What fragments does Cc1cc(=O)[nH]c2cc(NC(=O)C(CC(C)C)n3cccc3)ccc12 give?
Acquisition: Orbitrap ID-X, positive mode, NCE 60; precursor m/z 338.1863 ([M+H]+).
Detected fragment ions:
68.0490|3 (C4H6N+), 80.0490|93 (C5H6N+), 91.0539|3, 93.0696|3, 94.0647|48 (C6H8N+), 121.0644|7, 123.0436|5, 136.1117|6 (C9H14N+), 149.0593|100, 175.0865|8 (C10H11N2O+), 201.0659|11 (C11H9N2O2+), 243.1490|4 (C15H19N2O+)
